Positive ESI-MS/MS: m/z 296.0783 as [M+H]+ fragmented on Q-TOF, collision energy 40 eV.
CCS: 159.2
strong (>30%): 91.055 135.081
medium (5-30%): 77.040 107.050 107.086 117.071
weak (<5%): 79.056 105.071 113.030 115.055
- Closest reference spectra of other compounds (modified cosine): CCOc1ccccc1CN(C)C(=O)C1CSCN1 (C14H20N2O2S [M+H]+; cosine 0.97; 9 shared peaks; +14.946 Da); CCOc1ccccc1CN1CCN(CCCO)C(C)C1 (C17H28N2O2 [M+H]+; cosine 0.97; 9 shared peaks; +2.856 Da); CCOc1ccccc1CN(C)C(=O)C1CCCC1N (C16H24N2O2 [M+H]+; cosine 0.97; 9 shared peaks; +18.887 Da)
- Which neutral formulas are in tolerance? C14H17NO2S2 (+3.2 ppm), C8H11F2N5O5 (-6.1 ppm), C9H17F4NOS2 (+7.6 ppm), C11H13N5O3S (-9.8 ppm); 43 CHNOPSFCl formulas within 10 ppm
- Which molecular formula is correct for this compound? C14H17NO2S2
- Formula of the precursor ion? C14H18NO2S2+
- Please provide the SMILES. CCOc1ccccc1CS(=O)Cc1csc(C)n1
